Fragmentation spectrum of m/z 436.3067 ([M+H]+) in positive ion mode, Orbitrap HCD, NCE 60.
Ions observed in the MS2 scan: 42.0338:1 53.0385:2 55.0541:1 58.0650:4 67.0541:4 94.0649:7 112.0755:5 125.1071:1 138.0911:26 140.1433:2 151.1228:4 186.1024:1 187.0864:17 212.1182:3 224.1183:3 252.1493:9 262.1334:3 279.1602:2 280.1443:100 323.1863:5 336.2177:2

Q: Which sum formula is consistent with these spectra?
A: C26H37N5O
Q: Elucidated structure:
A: Cc1ccc(-c2ccc(N3CCCC(C(=O)NCCN(C)C4CCCCC4)C3)nn2)cc1
Q: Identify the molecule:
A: N-{2-[cyclohexyl(methyl)amino]ethyl}-1-[6-(4-methylphenyl)pyridazin-3-yl]piperidine-3-carboxamide
